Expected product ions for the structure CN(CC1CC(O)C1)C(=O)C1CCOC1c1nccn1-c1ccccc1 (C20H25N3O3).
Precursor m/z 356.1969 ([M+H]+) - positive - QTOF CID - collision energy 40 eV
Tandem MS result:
241.0975 100
173.0712 47
171.0557 14
197.1077 13
223.0867 8
215.1186 8
67.0545 7
211.0859 6
195.0921 5
213.1026 5
69.0338 4
97.0283 4
CCS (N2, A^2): 182.1
